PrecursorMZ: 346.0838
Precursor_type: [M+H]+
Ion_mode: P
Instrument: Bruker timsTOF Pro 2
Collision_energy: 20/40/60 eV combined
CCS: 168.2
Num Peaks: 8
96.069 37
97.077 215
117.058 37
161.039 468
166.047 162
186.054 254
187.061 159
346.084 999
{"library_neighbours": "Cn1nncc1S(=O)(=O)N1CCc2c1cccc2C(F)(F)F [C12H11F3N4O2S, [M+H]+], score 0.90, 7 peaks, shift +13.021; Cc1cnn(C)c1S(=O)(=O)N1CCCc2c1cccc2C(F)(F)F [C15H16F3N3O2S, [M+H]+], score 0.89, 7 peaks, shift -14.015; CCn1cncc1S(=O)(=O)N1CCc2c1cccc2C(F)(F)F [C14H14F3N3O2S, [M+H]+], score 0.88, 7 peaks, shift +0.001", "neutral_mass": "345.0759", "candidate_formulas": "C14H14F3N3O2S (+1.9 ppm), C11H18ClF6NS (+3.6 ppm), C15H13FN5O2P (-7.4 ppm), C14H11F4N3O3 (+8.3 ppm), C19H14F3NS (-9.8 ppm); 97 CHNOPSFCl formulas within 10 ppm", "formula": "C14H14F3N3O2S", "fragments": "97.077 C5H9N2+, 96.069 C5H8N2+", "rdbe": "8", "groups": "aniline nitrogen, sulfonamide, benzene ring, pyrazole, trifluoromethyl", "smiles": "Cc1cnn(C)c1S(=O)(=O)N1CCc2c1cccc2C(F)(F)F"}
